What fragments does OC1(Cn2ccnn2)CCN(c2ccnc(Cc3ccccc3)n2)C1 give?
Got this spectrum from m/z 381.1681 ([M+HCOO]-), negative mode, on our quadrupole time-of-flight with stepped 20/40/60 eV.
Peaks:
MZ <- c(68.026, 82.030, 116.049, 169.076, 197.109, 224.083, 252.114, 335.163, 381.169)
y <- c(9, 2, 3, 3, 16, 9, 100, 29, 22)
annotation <- c("C2H2N3-", "C4H4NO-", NA, "C11H9N2-", "C13H13N2-", "C13H10N3O-", "C15H14N3O-", "C18H19N6O-", NA)
Ion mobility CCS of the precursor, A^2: 196.8
